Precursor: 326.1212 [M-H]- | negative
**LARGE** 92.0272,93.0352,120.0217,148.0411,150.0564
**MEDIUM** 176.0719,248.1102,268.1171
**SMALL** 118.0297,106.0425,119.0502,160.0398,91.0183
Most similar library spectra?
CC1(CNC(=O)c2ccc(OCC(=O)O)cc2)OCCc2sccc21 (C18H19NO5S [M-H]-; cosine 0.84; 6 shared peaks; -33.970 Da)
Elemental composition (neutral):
C16H19F2NO4
Molecular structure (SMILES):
CN(C(=O)c1ccc(OCC(=O)O)cc1)C1CCC(F)(F)CC1
Which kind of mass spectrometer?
Bruker timsTOF Pro 2
Which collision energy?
60 eV
Collision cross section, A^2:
171.7
